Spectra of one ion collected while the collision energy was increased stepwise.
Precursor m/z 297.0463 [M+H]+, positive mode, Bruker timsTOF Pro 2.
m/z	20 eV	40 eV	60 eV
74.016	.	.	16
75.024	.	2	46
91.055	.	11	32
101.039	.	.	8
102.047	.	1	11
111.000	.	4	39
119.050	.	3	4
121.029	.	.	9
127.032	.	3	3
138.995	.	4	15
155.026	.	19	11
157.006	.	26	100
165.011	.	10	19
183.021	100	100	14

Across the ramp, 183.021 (C9H8ClO2+) is the base peak at the low end and 157.006 (C7H6ClO2+) at the high end.
Question: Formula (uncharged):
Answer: C13H13ClN2O2S
Question: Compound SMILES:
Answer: Clc1cc(CNCc2cncs2)cc2c1OCCO2
